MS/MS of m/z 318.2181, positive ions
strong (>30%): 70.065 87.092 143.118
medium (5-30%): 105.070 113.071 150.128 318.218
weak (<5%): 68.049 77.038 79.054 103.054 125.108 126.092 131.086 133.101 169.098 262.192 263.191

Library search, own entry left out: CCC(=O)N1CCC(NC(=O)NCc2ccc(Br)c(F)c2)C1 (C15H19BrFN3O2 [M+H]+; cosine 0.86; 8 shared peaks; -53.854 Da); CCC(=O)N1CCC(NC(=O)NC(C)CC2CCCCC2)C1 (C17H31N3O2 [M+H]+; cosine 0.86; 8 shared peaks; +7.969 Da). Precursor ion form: [M+H]+. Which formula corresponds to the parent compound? C18H27N3O2. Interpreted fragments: 150.128 C10H16N+, 143.118 C7H15N2O+, 105.070 C8H9+, 87.092 C4H11N2+, 70.065 C4H8N+. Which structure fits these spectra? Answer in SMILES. CCC(=O)N1CCC(NC(=O)NCCCc2ccccc2C)C1. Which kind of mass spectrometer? Bruker timsTOF Pro 2. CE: stepped 20/40/60 eV. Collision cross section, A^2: 174.3.
